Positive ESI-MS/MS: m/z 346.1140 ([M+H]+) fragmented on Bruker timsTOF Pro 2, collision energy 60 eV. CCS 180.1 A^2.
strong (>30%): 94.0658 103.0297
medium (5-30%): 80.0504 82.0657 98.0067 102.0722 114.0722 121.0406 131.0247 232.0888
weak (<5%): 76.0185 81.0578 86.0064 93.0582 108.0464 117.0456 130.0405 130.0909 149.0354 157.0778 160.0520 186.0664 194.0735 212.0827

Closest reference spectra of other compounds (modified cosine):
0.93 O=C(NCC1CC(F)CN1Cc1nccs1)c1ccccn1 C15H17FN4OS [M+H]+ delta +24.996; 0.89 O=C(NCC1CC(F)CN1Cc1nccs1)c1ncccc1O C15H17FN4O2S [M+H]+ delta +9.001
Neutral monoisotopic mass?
345.1060
Possible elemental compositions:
C10H15F4N5O4 (+2.0 ppm), C16H16FN5OS (+2.2 ppm), C16H11N9O (-5.6 ppm), C15H24ClN3S2 (-9.5 ppm); 73 CHNOPSFCl formulas within 10 ppm
Formula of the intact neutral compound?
C16H16FN5OS
Peak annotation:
232.0888 C12H11FN3O+; 131.0247 C7H3N2O+; 114.0722 C6H9FN+
Molecular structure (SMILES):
c1(CN2CC(F)CC2CNC(=O)c2ccc(C#N)cn2)nccs1
